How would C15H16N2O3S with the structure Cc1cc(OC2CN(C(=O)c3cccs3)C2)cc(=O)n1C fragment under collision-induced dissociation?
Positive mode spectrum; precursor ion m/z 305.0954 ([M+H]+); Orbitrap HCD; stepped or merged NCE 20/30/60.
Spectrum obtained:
110.006	5
110.990	100
136.022	4
140.071	5
152.071	13
166.032	25
178.086	11
305.096	29
